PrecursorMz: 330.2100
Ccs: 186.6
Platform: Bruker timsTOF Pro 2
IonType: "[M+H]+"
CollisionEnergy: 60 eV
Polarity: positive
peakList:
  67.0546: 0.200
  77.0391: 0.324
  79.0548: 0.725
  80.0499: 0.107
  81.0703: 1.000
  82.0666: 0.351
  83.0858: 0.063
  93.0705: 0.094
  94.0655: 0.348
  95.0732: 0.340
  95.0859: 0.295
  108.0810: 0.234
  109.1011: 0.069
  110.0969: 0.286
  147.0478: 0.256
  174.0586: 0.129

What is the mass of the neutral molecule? 329.2025. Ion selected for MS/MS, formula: C17H32NO3S+. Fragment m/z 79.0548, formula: C6H7+. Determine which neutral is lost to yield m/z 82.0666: C12H24O3S. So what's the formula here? C17H31NO3S. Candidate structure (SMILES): O=S1(=O)CCC(O)(CN2CCCC2CCC2CCCC2)CC1.
